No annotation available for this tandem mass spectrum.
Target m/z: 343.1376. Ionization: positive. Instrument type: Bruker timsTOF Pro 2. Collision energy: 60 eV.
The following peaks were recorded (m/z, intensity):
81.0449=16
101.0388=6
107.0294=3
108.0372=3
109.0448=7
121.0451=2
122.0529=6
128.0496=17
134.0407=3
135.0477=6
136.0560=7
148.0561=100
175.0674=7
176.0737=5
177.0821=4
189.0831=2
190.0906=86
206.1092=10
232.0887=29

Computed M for [M+H]+: 343.1376 - 1.0073 = 342.1303
formula_candidates=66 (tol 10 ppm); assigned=C18H16F2N4O; error=+3.2 ppm; rdbe=12
Can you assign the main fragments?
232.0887 C12H11FN3O+, loss of C6H6FN
206.1092 C11H13FN3+, loss of C7H4FNO
190.0906 C11H11FN2+, loss of C7H6FN2O
176.0737 C10H9FN2+, loss of C8H8FN2O
136.0560 C8H7FN+, loss of C10H10FN3O
109.0448 C7H6F+, loss of C11H11FN4O; fluorobenzyl
81.0449 C4H5N2+, loss of C14H12F2N2O
Structure: Cc1nccn1-c1ccc(CNC(=O)Nc2ccccc2F)cc1F (C18H16F2N4O).
